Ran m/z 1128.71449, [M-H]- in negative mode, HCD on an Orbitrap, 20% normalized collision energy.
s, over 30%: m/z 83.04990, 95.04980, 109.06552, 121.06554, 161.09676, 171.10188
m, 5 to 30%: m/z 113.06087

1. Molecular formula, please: C58H103N3O18
2. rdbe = 9
3. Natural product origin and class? Polyketides / Macrolides / Macrolide lactones
4. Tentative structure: CN=C(N)NCCCCCC=C(C)CC(C)C1OC(=O)C(C)C(O)C=CC(C)C(O)CC(O)C(C)C(O)CCC(C)C(O)CC2(O)OC(CC(OC(=O)CC(=O)O)CC(O)CC(O)C(C)C(O)C(C)=CCCC1C)CC(O)C2O
5. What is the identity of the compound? Guanidylfungin A
